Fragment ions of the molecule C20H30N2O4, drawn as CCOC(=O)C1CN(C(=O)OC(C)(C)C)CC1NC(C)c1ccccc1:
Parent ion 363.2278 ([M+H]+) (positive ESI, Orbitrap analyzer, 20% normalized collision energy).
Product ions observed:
up to 5%: m/z 203.103 [C8H15N2O4+]
5 to 30%: m/z 263.176 [C15H23N2O2+]	307.166 [C16H23N2O4+]
over 30%: m/z 105.070 [C8H9+]	159.113 [C7H15N2O2+]
